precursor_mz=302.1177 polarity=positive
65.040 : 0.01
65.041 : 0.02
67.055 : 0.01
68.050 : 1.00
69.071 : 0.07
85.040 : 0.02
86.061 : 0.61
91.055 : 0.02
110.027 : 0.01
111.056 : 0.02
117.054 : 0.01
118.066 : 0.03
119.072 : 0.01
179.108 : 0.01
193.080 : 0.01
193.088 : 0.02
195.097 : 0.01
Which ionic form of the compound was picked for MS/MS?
[M+H]+
Formula:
C12H19N3O4S
State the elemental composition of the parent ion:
C12H20N3O4S+
What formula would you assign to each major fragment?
86.061 C4H8NO+; 69.071 C5H9+; 68.050 C4H6N+
Unsaturation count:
5
Canonical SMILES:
Cc1noc(C2CC(O)CN2S(=O)(=O)CC2CCC2)n1
MS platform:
Bruker timsTOF Pro 2
CE:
60 eV
CCS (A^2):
167.1
